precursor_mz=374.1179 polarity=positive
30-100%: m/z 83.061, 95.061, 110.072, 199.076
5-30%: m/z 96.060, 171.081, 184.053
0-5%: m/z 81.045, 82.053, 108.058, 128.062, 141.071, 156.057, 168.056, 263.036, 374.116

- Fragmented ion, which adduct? [M+H]+
- Formulas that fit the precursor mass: C18H19N3O4S (+2.7 ppm), C17H22Cl2FN3O (-4.8 ppm), C14H25ClFNO5S (-5.3 ppm), C18H16FN3O5 (+8.6 ppm); 112 CHNOPSFCl formulas within 10 ppm
- Formula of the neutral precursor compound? C18H19N3O4S
- Fragment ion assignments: 199.076 C13H11O2+; 171.081 C12H11O+; 110.072 C5H8N3+; 95.061 C5H7N2+; 83.061 C4H7N2+
- Report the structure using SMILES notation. COc1ccc(Oc2ccc(S(=O)(=O)NCc3ccnn3C)cc2)cc1
- Instrument: Bruker timsTOF Pro 2
- Energy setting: 40 eV
- Collision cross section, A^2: 197.8
